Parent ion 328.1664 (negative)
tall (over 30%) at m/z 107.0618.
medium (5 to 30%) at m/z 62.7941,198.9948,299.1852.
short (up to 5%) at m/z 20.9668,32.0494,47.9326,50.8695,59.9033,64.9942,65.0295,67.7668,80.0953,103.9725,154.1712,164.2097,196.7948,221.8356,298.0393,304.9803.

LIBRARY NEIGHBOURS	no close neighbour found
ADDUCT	[M-H]-
NEUTRAL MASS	329.1739
CANDIDATE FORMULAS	C16H25F2N3S (-0.1 ppm), C18H23N3O3 (-0.8 ppm), C10H25ClFN7O2 (-1.7 ppm), C16H22F3N3O (+6.6 ppm), C10H28ClN7OS (-8.4 ppm); 35 CHNOPSFCl formulas within 10 ppm
FORMULA	C18H23N3O3
SMILES	Cc1nn(C(C)(C)C)cc1C(C)NC(=O)c1cccc(C(=O)O)c1
INSTRUMENT	Bruker timsTOF Pro 2
COLLISION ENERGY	60 eV
CCS	203.4
